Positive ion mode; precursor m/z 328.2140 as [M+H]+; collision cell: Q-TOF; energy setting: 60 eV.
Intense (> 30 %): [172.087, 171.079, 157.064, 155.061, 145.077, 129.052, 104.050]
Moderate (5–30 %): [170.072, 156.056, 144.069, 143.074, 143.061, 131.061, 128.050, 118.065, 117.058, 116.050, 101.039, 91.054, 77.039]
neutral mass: 327.2059
formula: C18H25N5O
rdbe: 9
groups: amide; tertiary amine; aniline nitrogen; benzene ring; pyrrolidine; pyrazole
smiles: N1(C(=O)c2cccc(Nc3cnn(C)c3)c2)CCC(N(C)CC)C1
